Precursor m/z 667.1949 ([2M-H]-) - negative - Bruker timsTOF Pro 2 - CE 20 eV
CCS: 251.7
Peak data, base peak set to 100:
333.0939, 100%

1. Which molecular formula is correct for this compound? C13H22N2O4S2
2. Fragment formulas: 333.0939 C13H21N2O4S2-
